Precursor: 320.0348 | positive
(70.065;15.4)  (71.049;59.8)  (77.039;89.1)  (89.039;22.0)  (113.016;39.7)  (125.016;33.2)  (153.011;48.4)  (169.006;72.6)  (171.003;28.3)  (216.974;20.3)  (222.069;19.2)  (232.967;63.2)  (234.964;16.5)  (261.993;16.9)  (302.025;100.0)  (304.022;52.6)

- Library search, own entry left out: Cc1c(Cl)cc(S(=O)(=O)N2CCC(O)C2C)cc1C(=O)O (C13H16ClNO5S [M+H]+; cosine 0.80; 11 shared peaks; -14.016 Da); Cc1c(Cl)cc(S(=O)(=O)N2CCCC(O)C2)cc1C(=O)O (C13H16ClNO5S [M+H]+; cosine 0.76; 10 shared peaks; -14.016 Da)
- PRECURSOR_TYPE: [M+H]+
- Candidate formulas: C9H16F2NO3PS2 (-0.6 ppm), C12H14ClNO5S (-1.9 ppm), C11H6FN7O2S (-3.9 ppm), C8H9F4N3O4S (+7.9 ppm); 80 CHNOPSFCl formulas within 10 ppm
- Best-fit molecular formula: C12H14ClNO5S
- Formula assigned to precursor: C12H15ClNO5S+
- Main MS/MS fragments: 302.025 C12H13ClNO4S+; 169.006 C8H6ClO2+; 77.039 C6H5+
- SMILES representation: Cc1c(Cl)cc(S(=O)(=O)N2CCC2CO)cc1C(=O)O
- Instrument: Bruker timsTOF Pro 2
- Which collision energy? stepped 20/40/60 eV
- CCS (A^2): 168.3
